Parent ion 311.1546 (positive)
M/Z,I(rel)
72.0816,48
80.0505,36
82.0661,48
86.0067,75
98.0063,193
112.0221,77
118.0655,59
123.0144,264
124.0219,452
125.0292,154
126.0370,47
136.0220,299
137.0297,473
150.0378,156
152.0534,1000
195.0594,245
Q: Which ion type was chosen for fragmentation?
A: [M+H]+
Q: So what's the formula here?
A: C14H22N4O2S
Q: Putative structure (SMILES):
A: CCN(C)C(=O)CNC(=O)N1CCC(c2nccs2)CC1
Q: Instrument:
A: Bruker timsTOF Pro 2
Q: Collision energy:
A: 60 eV
Q: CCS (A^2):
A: 170.4
